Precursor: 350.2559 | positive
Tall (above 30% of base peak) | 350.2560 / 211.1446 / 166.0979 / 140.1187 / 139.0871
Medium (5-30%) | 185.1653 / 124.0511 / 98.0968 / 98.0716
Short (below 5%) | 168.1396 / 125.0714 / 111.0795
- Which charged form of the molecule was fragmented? [M+H]+
- Anyone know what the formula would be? C18H31N5O2
- What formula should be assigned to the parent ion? C18H32N5O2+
- For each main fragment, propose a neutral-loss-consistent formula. 211.1446 C11H19N2O2+; 185.1653 C10H21N2O+; 166.0979 C8H12N3O+; 140.1187 C7H14N3+; 139.0871 C7H11N2O+; 124.0511 C5H6N3O+; 98.0968 C6H12N+; 98.0716 C4H8N3+
- Name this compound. 3-(1-methyl-3-propyl-1H-pyrazol-5-yl)-1-{1-[(oxolan-3-yl)methyl]piperidin-4-yl}urea
- Top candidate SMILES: CCCc1cc(NC(=O)NC2CCN(CC3CCOC3)CC2)n(C)n1
- Instrument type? Bruker timsTOF Pro 2
- Which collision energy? 20/40/60 eV combined
- CCS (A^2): 195.2
